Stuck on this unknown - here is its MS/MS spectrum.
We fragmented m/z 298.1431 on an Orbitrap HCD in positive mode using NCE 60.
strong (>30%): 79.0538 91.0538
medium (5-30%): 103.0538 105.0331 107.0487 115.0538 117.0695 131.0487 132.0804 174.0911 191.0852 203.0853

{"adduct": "[M+H]+", "precursor_ion": "C18H20NO3+", "fragments": "132.0804 C9H10N+; 117.0695 C9H9+; 115.0538 C9H7+; 107.0487 C7H7O+; 105.0331 C7H5O+; 103.0538 C8H7+; 91.0538 C7H7+; 79.0538 C6H7+", "formula": "C18H19NO3", "class": "Organoheterocyclic compounds / Pyrrolidines", "name": "L-Clausenamide", "smiles": "CN1C(=O)C(O)C(c2ccccc2)C1C(O)c1ccccc1"}
